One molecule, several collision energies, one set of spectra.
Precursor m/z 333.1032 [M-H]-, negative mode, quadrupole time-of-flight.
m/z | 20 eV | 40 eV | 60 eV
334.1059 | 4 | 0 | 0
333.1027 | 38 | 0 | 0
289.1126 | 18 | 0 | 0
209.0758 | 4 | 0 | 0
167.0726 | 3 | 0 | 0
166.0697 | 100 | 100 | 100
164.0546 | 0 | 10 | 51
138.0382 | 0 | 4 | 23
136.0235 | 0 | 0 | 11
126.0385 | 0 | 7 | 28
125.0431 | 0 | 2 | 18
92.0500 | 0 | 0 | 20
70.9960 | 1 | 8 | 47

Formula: C15H18N4O3S
Smiles: O=C(O)Cn1ccc(NC(=O)Cc2csc(C3CCCC3)n2)n1
